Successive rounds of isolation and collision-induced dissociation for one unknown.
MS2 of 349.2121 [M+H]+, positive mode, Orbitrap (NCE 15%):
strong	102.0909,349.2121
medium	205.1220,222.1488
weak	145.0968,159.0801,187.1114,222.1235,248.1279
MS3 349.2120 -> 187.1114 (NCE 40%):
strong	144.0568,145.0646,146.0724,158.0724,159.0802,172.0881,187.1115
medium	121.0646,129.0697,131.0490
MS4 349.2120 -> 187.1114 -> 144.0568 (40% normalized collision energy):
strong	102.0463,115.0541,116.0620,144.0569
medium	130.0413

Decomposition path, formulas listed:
C19H29N2O4+ -(C6H14N2O3)-> C13H15O+ -(C3H7)-> C10H8O+
FORMULA	C19H28N2O4
SMILES	COc1ccc(C2(CNC(=O)NC3CCOCC3)CCOCC2)cc1
